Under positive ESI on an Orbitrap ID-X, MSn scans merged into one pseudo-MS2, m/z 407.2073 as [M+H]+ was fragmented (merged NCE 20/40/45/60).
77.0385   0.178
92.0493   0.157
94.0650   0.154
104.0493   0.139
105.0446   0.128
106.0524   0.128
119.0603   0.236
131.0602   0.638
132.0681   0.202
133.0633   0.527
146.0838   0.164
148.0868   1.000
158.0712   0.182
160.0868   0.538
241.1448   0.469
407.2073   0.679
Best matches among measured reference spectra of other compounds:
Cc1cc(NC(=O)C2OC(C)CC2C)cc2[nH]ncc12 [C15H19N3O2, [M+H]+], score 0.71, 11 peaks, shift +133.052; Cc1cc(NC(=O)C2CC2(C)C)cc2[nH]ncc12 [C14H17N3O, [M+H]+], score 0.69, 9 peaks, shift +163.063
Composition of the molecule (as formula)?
C23H26N4O3
Note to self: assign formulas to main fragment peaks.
241.1448 C14H17N4+; 160.0868 C9H10N3+; 158.0712 C9H8N3+; 148.0868 C8H10N3+; 133.0633 C7H7N3+; 132.0681 C8H8N2+; 131.0602 C8H7N2+; 119.0603 C7H7N2+
Putative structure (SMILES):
COc1ccccc1OCC(=O)N1CC2CN(c3nc4ccccc4n3C)CC2C1
